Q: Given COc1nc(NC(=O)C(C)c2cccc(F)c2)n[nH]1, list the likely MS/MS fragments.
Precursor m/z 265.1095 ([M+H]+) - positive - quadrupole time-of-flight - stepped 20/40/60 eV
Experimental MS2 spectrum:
77.039: 3 / 100.039: 50 / 103.055: 10 / 115.062: 100 / 123.061: 12
Collision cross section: 251.6
